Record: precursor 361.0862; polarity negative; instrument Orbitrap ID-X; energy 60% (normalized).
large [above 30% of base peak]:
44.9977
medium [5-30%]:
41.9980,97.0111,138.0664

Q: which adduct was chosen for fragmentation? [M+HCOO]-. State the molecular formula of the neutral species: C16H16N2O3S. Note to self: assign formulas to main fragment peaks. 97.0111 C5H5S-, 41.9980 CNO-. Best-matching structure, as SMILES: Cc1csc(C(=O)NCc2ccc(-c3c(C)noc3C)o2)c1.
